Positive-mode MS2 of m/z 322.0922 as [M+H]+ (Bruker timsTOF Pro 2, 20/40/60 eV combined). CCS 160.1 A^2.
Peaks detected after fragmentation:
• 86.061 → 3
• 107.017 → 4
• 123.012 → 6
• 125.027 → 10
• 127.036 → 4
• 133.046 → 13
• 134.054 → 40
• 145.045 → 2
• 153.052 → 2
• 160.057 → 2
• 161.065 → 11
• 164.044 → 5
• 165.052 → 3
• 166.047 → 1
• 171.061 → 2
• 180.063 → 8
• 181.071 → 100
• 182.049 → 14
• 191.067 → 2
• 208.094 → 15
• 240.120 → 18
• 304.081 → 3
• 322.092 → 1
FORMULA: C13H17F2NO4S
SMILES: c1cc(F)cc(C2CC(O)CN2S(=O)(=O)CCOC)c1F
